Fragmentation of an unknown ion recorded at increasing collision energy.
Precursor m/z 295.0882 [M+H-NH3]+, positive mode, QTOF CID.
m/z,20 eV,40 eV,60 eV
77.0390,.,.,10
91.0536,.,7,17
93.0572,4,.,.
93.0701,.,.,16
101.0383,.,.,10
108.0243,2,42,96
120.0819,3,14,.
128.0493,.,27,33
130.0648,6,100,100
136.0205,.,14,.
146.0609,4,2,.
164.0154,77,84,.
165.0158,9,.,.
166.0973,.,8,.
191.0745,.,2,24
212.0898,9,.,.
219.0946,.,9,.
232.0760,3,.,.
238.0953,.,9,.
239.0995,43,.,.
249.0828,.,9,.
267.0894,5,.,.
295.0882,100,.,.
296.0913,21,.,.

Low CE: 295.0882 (C17H12FN2O2+) most intense. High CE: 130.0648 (C9H8N+) most intense.
- What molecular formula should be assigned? C17H14FN3O2
- Report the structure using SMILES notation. NC(=O)c1cc(NC(=O)Cc2c[nH]c3ccccc23)ccc1F
